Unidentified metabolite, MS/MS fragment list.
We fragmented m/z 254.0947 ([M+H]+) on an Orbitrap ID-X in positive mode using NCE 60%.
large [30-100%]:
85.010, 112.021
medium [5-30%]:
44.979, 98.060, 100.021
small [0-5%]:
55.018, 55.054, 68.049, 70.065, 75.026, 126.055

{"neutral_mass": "253.0885", "precursor_ion": "C11H16N3O2S+", "fragments": "112.021 C5H6NS+; 100.021 C4H6NS+; 98.060 C5H8NO+", "formula": "C11H15N3O2S", "rdbe": "6", "groups": "amide, lactam, thiazole", "smiles": "Cc1ncsc1CNC(=O)C1CCNC(=O)C1"}
